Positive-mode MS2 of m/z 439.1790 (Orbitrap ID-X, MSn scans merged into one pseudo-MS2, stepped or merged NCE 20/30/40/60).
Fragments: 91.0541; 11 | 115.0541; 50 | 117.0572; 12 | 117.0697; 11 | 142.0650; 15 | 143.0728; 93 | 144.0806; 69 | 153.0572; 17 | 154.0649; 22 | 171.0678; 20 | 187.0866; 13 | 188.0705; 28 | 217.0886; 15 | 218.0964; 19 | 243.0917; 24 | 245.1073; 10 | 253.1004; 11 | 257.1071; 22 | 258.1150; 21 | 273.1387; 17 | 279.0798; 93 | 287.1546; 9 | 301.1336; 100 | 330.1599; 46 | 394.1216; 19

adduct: [M+H]+
neutral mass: 438.1726
precursor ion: C23H27N4O3S+
fragments: 301.1336 C20H17N2O+, 279.0798 C13H15N2O3S+, 143.0728 C10H9N+
formula: C23H26N4O3S
rdbe: 13
groups: amide; sulfonamide; benzene ring; indole
name: 5-(DIMETHYLSULFAMOYL)-1-ETHYL-N-[2-(1H-INDOL-3-YL)ETHYL]-1H-INDOLE-2-CARBOXAMIDE
smiles: CCn1c(C(=O)NCCc2c[nH]c3ccccc23)cc2cc(S(=O)(=O)N(C)C)ccc21
